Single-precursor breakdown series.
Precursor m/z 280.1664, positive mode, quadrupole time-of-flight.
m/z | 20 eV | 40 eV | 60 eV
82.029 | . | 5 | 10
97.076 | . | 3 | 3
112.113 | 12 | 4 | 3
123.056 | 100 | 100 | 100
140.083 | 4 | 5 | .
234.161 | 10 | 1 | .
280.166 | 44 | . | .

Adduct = [M+H]+
Fragments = 234.161 C13H20N3O+, 123.056 C6H7N2O+, 112.113 C7H14N+, 82.029 C4H4NO+
Formula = C14H21N3O3
Smiles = Cc1c(C(=O)NC2(C(=O)O)CCCCCC2)cnn1C
